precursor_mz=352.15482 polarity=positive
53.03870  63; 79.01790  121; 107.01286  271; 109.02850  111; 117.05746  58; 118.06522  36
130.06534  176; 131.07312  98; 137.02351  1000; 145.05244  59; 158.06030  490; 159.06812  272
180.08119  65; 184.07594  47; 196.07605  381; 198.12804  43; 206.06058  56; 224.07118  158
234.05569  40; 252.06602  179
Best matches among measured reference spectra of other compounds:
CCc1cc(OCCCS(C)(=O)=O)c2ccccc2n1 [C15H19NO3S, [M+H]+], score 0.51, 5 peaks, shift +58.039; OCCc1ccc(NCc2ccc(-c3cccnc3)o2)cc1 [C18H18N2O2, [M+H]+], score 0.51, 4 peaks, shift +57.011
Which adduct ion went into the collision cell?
[M+H]+
Neutral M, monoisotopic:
351.1471
Molecular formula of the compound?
C21H21NO4
SMILES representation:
CCCCCN1C(=O)C2(COc3cc4c(cc32)OCO4)c2ccccc21
Instrument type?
Orbitrap ID-X
Energy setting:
NCE 60%
